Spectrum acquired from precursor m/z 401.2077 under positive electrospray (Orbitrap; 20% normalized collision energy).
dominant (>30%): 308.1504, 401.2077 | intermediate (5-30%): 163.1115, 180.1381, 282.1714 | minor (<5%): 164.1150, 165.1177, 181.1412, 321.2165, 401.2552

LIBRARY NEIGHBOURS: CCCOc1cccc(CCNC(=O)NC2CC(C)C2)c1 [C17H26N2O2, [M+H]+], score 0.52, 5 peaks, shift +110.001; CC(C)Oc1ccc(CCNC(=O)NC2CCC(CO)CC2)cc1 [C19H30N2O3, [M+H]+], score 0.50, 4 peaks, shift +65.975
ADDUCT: [M+H]+
CANDIDATE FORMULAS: C22H28N2O5 (+1.5 ppm), C23H24N6O (-1.8 ppm), C20H30F2N2O2S (+2.0 ppm), C25H33ClS (+3.2 ppm), C20H25FN6O2 (-4.7 ppm); 43 CHNOPSFCl formulas within 5 ppm
FORMULA: C23H24N6O
SMILES: O=C(Nc1ccccc1)N1CCC(Nc2nc(-c3cccnc3)nc3c2CCC3)C1
